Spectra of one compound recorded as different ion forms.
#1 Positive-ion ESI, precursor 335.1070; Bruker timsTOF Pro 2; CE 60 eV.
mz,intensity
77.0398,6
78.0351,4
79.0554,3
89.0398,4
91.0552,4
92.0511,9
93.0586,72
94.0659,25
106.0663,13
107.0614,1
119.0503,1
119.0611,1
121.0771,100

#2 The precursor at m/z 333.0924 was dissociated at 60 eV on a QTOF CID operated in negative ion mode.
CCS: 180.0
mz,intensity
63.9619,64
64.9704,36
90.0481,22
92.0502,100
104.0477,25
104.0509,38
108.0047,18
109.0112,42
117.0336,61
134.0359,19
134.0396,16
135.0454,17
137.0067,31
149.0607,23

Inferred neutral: 334.0997 from 335.1070 as [M+H]+; 334.0997 from 333.0924 as [M-H]-
Elemental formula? C16H18N2O4S
Write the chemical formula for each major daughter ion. from the [M+H]+ precursor, 121.0771 C7H9N2+; 106.0663 C7H8N+; 94.0659 C6H8N+; 93.0586 C6H7N+; 92.0511 C6H6N+
SMILES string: COC(=O)c1cccc(S(=O)(=O)NCc2ccc(C)nc2)c1C
